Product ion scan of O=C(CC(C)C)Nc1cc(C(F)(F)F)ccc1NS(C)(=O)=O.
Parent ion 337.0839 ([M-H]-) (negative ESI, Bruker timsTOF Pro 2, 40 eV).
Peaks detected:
63.963: 4 [O2S-] / 78.987: 23 [CH3O2S-] / 155.042: 55 [C7H5F2N2-] / 174.041: 10 / 175.049: 100 [C7H6F3N2-] / 181.023: 3 / 201.028: 16 [C8H4F3N2O-] / 241.097: 8 [C12H12F3N2-] / 253.027: 18 [C8H8F3N2O2S-] / 259.108: 11 [C12H14F3N2O-]
CCS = 175.7
